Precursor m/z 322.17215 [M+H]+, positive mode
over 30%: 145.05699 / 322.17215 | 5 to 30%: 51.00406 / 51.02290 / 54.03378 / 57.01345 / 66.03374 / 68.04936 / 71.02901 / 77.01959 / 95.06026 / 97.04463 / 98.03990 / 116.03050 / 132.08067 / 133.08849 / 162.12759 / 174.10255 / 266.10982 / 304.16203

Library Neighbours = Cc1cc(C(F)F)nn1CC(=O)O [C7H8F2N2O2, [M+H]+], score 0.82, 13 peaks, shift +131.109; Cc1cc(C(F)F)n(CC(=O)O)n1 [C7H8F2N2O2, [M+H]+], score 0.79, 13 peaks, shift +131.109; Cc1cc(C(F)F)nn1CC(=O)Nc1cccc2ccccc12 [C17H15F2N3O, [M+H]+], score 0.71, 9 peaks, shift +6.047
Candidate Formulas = C17H21F2N3O (-1.2 ppm), C20H20FN3 (+2.3 ppm), C12H27N5OS2 (-2.6 ppm), C13H28N3O2PS (+2.8 ppm), C12H19N9O2 (-4.0 ppm); 14 CHNOPSFCl formulas within 5 ppm
Formula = C17H21F2N3O
Fragments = 304.16203 C17H20F2N3+, 266.10982 C13H14F2N3O+, 162.12759 C11H16N+, 145.05699 C6H7F2N2+, 98.03990 C5H5FN+, 95.06026 C5H7N2+, 66.03374 C4H4N+, 51.00406 CHF2+
Groups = amide; benzene ring; pyrazole
Smiles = CCC(C)c1ccc(NC(=O)Cn2nc(C(F)F)cc2C)cc1
Instrument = Orbitrap ID-X, MSn scans merged into one pseudo-MS2
Collision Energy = NCE 20/30/40/60 merged
